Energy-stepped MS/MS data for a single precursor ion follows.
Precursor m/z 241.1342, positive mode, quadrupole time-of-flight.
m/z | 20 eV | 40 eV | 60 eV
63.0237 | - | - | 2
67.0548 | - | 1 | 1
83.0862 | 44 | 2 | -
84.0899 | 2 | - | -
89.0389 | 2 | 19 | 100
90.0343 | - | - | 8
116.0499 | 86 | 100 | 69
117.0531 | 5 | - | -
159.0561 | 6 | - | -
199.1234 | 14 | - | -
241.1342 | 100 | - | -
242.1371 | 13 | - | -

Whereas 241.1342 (C15H17N2O+) is the most intense fragment under gentle conditions, 89.0389 (C7H5+) prevails under harsh ones.
1. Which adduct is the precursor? [M+H]+
2. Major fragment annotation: 199.1234 C13H15N2+, 116.0499 C8H6N+, 89.0389 C7H5+, 83.0862 C6H11+
3. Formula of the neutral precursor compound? C15H16N2O
4. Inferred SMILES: c1(C#N)cccc(CNC(=O)CC2C=CCC2)c1
